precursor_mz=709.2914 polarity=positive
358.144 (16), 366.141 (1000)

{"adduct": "[2M+Na]+", "neutral_mass": "343.1508", "formula": "C16H20F3N3O2", "instrument": "Bruker timsTOF Pro 2", "collision_energy": "stepped 20/40/60 eV", "ccs": "248.2"}
